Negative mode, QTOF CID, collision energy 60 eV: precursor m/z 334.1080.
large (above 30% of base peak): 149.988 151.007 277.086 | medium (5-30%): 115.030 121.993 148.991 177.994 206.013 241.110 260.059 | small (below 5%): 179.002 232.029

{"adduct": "[M-H]-", "neutral_mass": "335.1149", "precursor_ion": "C15H17ClN5O2-", "fragments": "277.086 C13H14ClN4O-; 260.059 C13H11ClN3O-; 206.013 C9H5ClN3O-; 151.007 C7H4ClN2-; 115.030 C7H3N2-", "formula": "C15H18ClN5O2", "rdbe": "9", "groups": "amide, urea, benzene ring, piperidine, pyrazole, aryl chloride", "smiles": "CNC(=O)NC1CCN(C(=O)c2n[nH]c3ccc(Cl)cc23)CC1"}
